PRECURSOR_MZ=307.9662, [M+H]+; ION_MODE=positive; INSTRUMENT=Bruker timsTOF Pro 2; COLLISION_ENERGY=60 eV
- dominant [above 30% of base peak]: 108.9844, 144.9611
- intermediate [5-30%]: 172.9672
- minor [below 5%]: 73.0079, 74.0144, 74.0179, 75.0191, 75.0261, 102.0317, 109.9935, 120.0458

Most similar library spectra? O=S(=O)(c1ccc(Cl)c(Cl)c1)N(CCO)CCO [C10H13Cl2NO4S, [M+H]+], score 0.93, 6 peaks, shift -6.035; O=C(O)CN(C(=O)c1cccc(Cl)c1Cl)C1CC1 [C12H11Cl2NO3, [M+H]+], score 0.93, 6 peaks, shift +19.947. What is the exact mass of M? 306.9585. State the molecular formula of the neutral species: C9H7Cl2N3O3S. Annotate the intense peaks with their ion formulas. 144.9611 C6H3Cl2+; 108.9844 C6H2Cl+; 74.0144 C6H2+. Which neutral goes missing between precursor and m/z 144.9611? C3H5N3O3S. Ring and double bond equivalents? 7. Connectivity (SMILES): O=S(=O)(Nc1nonc1C)c1cc(Cl)cc(Cl)c1.
